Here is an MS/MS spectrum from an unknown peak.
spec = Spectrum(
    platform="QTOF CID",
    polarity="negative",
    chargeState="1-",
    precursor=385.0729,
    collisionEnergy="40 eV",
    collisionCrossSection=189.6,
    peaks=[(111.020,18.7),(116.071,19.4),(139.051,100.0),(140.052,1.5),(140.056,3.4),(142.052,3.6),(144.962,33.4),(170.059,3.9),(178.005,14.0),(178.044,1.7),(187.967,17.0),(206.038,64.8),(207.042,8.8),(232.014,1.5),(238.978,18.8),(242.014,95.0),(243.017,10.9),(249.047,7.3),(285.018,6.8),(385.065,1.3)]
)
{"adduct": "[M-H]-", "neutral_mass": "386.0800", "precursor_ion": "C17H19Cl2N2O4-", "fragments": "242.014 C11H10Cl2NO-, 206.038 C11H9ClNO-, 139.051 C6H7N2O2-", "formula": "C17H20Cl2N2O4", "rdbe": "8", "groups": "carboxylic acid; amide; benzene ring; pyrrolidine; aryl chloride", "smiles": "CCC(CNC(=O)C1CCCN1C(=O)c1cc(Cl)cc(Cl)c1)C(=O)O", "name": "2-({[1-(3,5-dichlorobenzoyl)pyrrolidin-2-yl]formamido}methyl)butanoic acid"}
